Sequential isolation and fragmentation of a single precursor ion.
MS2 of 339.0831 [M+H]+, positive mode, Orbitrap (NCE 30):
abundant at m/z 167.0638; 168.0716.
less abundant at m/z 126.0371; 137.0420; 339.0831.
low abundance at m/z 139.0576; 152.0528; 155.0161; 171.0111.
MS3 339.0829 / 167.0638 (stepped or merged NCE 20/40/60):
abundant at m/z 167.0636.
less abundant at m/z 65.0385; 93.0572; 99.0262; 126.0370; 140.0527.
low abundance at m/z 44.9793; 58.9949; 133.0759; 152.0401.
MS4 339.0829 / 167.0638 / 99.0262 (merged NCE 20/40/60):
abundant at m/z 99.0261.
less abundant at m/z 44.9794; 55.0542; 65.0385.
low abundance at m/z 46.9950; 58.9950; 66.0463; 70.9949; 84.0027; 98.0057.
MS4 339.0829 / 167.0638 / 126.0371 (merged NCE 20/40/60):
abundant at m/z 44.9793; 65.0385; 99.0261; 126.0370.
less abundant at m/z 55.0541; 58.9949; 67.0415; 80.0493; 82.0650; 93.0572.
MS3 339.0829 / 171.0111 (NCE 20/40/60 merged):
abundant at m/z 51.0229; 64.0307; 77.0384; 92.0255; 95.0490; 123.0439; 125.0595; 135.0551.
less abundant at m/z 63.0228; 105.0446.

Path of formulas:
C15H19N2O3S2+, minus C7H8O3S gives C8H11N2S+, minus C3H4N2 gives C5H7S+
C15H19N2O3S2+, minus C7H8O3S gives C8H11N2S+, minus C2H3N gives C6H8NS+
C15H19N2O3S2+, minus C8H12N2S gives C7H7O3S+
1. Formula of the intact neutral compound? C15H18N2O3S2
2. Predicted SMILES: CCc1ccc(C(C)=NNS(=O)(=O)c2ccc(OC)cc2)s1
